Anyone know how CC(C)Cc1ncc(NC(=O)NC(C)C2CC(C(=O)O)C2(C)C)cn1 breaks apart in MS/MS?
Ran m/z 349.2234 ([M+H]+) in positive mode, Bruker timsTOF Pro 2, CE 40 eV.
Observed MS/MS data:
# S (above 30% of base peak)
152.1190	178.0985
# M (5-30%)
109.0641	136.0511
# W (below 5%)
110.0716	162.0667
CCS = 193.3
